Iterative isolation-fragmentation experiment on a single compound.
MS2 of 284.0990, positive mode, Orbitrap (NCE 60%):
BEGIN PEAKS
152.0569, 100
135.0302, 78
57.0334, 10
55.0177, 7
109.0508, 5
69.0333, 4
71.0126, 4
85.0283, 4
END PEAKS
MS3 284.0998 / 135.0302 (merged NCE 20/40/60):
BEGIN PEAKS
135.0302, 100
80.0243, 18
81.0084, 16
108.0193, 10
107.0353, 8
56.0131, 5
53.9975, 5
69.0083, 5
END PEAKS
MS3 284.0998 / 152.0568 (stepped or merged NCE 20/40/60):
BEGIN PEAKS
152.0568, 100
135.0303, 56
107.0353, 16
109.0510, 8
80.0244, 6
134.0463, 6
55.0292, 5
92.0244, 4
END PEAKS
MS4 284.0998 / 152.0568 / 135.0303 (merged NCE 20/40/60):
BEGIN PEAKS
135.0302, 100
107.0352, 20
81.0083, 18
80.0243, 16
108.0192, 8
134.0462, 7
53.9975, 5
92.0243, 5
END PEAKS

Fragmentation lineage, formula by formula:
C10H14N5O5+, minus C5H11NO4 gives C5H3N4O+
C10H14N5O5+, minus C5H8O4 gives C5H6N5O+, minus H3N gives C5H3N4O+
Adduct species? [M+H]+. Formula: C10H13N5O5. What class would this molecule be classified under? Nucleosides, nucleotides, and analogues / Purine nucleosides. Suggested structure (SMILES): Nc1[nH]c(=O)nc2c1ncn2C1OC(CO)C(O)C1O. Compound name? isoguanosine. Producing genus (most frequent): Croton.
